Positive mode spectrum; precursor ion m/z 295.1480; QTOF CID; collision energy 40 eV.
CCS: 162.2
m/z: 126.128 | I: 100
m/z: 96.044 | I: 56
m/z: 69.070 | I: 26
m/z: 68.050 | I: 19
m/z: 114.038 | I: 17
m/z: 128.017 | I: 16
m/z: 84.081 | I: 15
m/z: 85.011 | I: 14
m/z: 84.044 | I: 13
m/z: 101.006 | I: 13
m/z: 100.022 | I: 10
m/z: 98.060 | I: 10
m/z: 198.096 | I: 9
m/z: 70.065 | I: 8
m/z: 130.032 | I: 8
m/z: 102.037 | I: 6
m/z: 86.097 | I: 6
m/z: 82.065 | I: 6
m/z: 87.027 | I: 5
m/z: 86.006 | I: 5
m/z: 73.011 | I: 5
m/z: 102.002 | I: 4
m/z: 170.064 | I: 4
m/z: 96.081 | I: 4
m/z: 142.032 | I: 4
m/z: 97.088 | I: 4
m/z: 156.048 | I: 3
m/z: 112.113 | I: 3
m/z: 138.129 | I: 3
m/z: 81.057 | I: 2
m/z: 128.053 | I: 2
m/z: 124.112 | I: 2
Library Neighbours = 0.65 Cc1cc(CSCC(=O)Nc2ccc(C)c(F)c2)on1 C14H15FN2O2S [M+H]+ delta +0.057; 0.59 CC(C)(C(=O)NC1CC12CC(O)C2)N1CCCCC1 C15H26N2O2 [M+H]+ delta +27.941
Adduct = [M+H]+
Neutral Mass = 294.1402
Formula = C15H22N2O2S
Groups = amide; thioether
Smiles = Cc1cc(CSCC(=O)N(C2CC2)C(C)C2CC2)on1
